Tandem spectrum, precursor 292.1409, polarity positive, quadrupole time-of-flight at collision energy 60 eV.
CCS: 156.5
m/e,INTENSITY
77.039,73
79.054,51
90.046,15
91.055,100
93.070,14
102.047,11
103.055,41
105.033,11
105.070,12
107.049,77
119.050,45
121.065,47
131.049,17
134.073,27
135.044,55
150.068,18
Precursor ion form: [M+H]+
Formula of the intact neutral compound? C13H17N5O3
Compound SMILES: COc1ccc(CCNC(=O)Cn2cnnn2)cc1OC
